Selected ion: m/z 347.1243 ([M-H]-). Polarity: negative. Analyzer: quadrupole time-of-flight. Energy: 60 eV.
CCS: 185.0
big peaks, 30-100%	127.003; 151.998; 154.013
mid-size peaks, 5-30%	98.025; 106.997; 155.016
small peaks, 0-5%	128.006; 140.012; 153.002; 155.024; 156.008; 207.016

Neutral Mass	348.1308
Precursor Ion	C18H20FN2O2S-
Formula	C18H21FN2O2S
Groups	amide, lactam, thioether, benzene ring, aryl fluoride
Name	1-(cyclopropylmethyl)-N-(8-fluoro-3,4-dihydro-2H-1-benzothiopyran-4-yl)-5-oxopyrrolidine-3-carboxamide
Smiles	c12c(F)cccc1C(NC(=O)C1CC(=O)N(CC3CC3)C1)CCS2
